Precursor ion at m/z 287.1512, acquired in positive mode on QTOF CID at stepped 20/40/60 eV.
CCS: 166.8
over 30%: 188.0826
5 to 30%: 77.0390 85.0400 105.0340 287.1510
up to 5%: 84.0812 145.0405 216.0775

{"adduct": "[M+H]+", "neutral_losses": "C4H9N (pyrrolidine) to 216.0775", "formula": "C15H18N4O2", "smiles": "CN(CC(=O)N1CCCC1)c1noc(-c2ccccc2)n1"}
